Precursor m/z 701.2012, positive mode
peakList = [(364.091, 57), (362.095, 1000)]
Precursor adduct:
[2M+Na]+
What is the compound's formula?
C15H18FN3O3S
What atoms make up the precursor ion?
C30H36F2N6NaO6S2+
Instrument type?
Bruker timsTOF Pro 2
CE:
20 eV
CCS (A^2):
247.4
